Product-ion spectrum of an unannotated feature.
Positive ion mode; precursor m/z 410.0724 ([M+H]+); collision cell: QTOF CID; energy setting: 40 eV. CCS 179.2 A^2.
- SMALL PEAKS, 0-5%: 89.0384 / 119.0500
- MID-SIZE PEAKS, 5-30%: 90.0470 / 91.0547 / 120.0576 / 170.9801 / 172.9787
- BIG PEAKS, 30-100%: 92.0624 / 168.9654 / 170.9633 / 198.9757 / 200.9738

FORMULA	C17H20BrN3O4
SMILES	c1(C(=O)N(C)Cc2cc(Br)ccc2OC)ccc(=O)n(CCOC)n1
